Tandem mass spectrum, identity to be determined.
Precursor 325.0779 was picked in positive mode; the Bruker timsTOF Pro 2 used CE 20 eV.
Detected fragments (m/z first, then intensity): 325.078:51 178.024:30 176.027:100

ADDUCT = [M+H]+
FORMULA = C15H17ClN2O2S
SMILES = CC1CN(Cc2ccc(Cl)c3cccnc23)CCS1(=O)=O
